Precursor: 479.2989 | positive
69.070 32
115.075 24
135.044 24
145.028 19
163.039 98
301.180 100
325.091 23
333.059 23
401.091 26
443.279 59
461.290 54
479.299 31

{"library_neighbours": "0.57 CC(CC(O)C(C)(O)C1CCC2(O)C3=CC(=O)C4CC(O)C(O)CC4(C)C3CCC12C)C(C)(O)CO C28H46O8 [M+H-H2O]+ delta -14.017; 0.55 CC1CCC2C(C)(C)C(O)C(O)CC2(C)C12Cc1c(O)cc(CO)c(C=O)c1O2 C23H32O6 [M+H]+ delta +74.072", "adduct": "[M+H-H2O]+", "candidate_formulas": "C19H36F4N10O (+2.5 ppm), C23H40N6O6 (+2.5 ppm), C27H44O8 (-2.9 ppm); 58 CHNOPSFCl formulas within 5 ppm", "formula": "C27H44O8", "fragments": "461.290 C27H41O6+; 443.279 C27H39O5+; 301.180 C19H25O3+", "class": "Steroids and steroid derivatives / Bile acids, alcohols and derivatives", "np_class": "Terpenoids / Steroids", "smiles": "CC(O)(CO)CCC(O)C(C)(O)C1CCC2(O)C3=CC(=O)C4CC(O)C(O)CC4(C)C3CCC12C", "reported_from": "Vitex glabrata, Chenopodium quinoa, Vitex pinnata, Vitex canescens", "instrument": "Orbitrap ID-X", "collision_energy": "stepped or merged NCE 15/20/60"}
